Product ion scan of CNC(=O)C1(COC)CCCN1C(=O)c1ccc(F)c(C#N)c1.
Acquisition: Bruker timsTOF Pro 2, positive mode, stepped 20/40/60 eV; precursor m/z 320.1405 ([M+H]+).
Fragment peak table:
82.065 Th, 25;
100.018 Th, 80;
114.091 Th, 64;
120.025 Th, 348;
148.020 Th, 999;
261.104 Th, 748;
288.115 Th, 156;
289.109 Th, 54
Collision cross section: 174.9
